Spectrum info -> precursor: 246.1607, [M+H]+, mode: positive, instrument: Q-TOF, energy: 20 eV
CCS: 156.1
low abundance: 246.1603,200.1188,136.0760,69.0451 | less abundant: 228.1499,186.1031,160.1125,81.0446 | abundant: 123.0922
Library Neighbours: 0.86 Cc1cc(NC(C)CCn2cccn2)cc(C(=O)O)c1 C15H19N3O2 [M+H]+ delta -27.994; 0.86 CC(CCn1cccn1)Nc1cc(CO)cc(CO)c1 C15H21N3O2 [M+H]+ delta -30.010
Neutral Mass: 245.1528
Candidate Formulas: C11H20FN3O2 (-2.2 ppm), C14H19N3O (+2.5 ppm), C13H24ClNO (-5.0 ppm), C9H19F4N3 (+7.8 ppm), C7H16FN9 (+8.8 ppm); 6 CHNOPSFCl formulas within 10 ppm
Formula: C14H19N3O
Fragments: 228.1499 C14H18N3+, 160.1125 C11H14N+, 123.0922 C7H11N2+
Neutral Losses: H2O (water) to 228.1499
Smiles: CC(CCn1cccn1)Nc1cccc(CO)c1
